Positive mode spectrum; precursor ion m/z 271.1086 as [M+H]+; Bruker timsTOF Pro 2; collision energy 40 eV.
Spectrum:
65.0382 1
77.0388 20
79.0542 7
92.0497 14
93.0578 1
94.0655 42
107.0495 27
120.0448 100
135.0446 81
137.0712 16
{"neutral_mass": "270.1004", "precursor_ion": "C15H15N2O3+", "fragments": "137.0712 C7H9N2O+, 135.0446 C8H7O2+, 120.0448 C7H6NO+, 107.0495 C7H7O+, 94.0655 C6H8N+, 92.0497 C6H6N+, 79.0542 C6H7+, 77.0388 C6H5+", "diagnostic_ions": "77.0388 = phenyl", "formula": "C15H14N2O3", "rdbe": "10", "groups": "amide, phenol, benzene ring", "smiles": "Cc1ccc(O)c(C(=O)Nc2ccc(C(N)=O)cc2)c1", "name": "N-(4-carbamoylphenyl)-2-hydroxy-5-methylbenzamide"}
